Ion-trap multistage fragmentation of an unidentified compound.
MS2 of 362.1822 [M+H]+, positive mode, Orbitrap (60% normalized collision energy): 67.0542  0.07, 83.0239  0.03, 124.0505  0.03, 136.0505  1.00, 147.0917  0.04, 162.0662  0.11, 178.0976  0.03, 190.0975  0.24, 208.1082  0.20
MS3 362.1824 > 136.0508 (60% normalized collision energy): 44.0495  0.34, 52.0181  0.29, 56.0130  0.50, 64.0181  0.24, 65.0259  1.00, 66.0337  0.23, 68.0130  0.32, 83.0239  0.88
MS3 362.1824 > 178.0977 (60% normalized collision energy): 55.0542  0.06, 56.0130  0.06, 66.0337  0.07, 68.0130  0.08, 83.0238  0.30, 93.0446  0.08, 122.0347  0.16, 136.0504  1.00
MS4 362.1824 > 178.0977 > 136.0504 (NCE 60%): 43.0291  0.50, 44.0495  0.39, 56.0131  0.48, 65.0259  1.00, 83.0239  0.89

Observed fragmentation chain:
C17H24N5O4+ -(C11H18N2O3)-> C6H6N3O+
C17H24N5O4+ -(C8H12N2O3)-> C9H12N3O+ -(C3H6)-> C6H6N3O+
Suggest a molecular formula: C17H23N5O4
Translate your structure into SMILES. CC(C)c1cc(NC(=O)C(=O)Nc2cc(C3CCCOC3)nn2C)no1
